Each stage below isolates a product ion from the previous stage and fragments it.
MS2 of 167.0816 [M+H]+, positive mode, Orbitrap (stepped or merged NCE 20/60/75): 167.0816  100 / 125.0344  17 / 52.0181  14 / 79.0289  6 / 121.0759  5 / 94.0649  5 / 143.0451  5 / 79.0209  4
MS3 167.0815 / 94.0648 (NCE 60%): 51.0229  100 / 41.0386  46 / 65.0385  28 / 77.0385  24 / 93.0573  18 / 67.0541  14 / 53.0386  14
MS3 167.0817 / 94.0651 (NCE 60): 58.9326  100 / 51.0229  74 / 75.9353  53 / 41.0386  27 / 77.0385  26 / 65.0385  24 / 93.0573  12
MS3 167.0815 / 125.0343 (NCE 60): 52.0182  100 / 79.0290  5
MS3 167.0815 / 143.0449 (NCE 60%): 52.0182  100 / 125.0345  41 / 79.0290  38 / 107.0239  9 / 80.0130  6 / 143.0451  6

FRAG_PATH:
C8H11N2O2+, minus C3H6 gives C5H5N2O2+
Q: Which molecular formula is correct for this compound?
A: C8H10N2O2
Q: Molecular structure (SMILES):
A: C1CCc2nc(C(=O)O)cn2C1
